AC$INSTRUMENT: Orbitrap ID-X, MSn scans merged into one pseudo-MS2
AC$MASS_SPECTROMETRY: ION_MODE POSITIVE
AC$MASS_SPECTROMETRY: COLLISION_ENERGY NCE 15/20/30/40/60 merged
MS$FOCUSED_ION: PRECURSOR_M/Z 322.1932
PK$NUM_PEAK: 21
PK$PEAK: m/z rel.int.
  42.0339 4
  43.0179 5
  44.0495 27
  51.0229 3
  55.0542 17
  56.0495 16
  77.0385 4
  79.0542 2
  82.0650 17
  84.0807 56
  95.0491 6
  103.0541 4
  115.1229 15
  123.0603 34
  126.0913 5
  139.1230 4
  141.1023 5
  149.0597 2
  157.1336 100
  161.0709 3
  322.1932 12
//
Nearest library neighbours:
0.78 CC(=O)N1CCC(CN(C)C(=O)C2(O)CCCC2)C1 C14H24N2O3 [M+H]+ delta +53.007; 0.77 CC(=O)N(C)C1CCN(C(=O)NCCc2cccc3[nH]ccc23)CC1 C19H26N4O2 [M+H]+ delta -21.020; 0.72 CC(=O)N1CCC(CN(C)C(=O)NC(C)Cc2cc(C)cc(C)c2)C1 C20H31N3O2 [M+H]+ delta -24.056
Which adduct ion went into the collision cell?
[M+H]+
Give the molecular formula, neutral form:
C17H24FN3O2
Sum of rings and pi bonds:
7
Compound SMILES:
CC(=O)N1CCC(CN(C)C(=O)NCc2ccc(F)c(C)c2)C1
